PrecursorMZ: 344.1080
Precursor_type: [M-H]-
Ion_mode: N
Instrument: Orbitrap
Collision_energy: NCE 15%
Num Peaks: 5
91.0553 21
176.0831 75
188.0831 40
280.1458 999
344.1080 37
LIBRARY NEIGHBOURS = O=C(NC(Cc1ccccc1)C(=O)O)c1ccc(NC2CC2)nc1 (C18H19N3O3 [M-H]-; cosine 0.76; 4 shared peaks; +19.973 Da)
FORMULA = C17H19N3O3S
NEUTRAL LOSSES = O2S (sulfur dioxide) to 280.1458
SMILES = Cc1cc2c(cc1NC(=O)Cc1ccccc1)N(C)S(=O)(=O)N2C
